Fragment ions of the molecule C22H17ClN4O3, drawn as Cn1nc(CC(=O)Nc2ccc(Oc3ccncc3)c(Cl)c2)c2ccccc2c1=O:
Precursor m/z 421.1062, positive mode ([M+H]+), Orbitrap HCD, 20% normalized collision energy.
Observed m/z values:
**> 30 %** 421.106
**5–30 %** 247.027
**≤ 5 %** 221.048
